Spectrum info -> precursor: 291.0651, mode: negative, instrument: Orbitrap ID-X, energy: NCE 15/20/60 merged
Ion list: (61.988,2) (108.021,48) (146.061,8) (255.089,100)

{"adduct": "[M+Cl]-", "formula": "C13H12N4O2", "precursor_ion": "C13H12ClN4O2-", "fragments": "255.089 C13H11N4O2-, 146.061 C9H8NO-, 108.021 C4H2N3O-", "rdbe": "10", "smiles": "[nH]1nccc1NC(=O)c1ccc2c(c1)CCC(=O)N2"}
